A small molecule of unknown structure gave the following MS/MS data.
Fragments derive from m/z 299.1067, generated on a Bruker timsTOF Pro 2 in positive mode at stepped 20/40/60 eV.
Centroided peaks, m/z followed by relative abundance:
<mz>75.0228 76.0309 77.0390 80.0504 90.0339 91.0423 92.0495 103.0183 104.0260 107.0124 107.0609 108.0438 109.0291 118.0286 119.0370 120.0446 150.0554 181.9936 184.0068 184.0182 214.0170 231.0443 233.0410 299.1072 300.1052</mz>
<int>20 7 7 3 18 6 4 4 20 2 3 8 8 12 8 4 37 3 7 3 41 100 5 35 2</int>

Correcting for [M+H]+, the parent compound comes out at 299.1067 - 1.0073 = 298.0994 Da.
Neutral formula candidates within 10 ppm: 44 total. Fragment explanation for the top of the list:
C11H12F2N6O2 +1.5 ppm, 84%
C13H18N2O4S +2.3 ppm, 97%
C16H15ClN4 +3.0 ppm, 86%
C14H11FN6O +5.3 ppm, 94%
Fragment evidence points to C13H18N2O4S; deviation +2.3 ppm, 6 rings plus double bonds.
Main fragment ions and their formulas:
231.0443 C8H11N2O4S+, loss of C5H8
214.0170 C8H8NO4S+, loss of C5H11N
150.0554 C8H8NO2+, loss of C5H11NO2S
118.0286 C7H4NO+, loss of C6H15NO3S
104.0260 C7H4O+, loss of C6H15N2O3S
90.0339 C6H4N+, loss of C7H15NO4S
75.0228 C6H3+, loss of C7H16N2O4S
Substructures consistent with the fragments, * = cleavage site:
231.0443 *NS(=O)(=O)c1cccc(C(=O)NOC)c1
214.0170 *S(=O)(=O)c1cccc(C(=O)NOC)c1
150.0554 *c1cccc(C(=O)NOC)c1
118.0286 *NC(=O)c1cccc(*)c1
Solution: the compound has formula C13H18N2O4S and SMILES CONC(=O)c1cccc(S(=O)(=O)NC2CCCC2)c1.
